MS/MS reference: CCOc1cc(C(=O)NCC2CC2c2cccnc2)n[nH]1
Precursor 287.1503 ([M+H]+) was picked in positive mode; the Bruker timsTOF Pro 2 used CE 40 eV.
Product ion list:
S [>30%]: 111.019	117.058	130.065	132.081	139.051 | M [5-30%]: 115.055	120.081 | W [<5%]: 90.047	103.055	105.071	106.065	119.072	149.108
CCS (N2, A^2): 174.7
